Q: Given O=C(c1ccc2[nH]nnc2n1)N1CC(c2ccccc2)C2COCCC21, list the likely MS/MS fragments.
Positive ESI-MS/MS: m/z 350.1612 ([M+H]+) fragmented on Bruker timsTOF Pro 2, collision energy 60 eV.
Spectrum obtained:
64.019	13
77.039	7
91.030	35
91.055	58
93.045	12
103.055	14
105.045	6
115.055	34
117.069	20
119.024	95
119.036	100
120.034	12
120.081	5
127.055	11
128.061	40
129.070	23
141.071	26
147.031	9
153.070	11
154.077	13
CCS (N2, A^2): 186.8
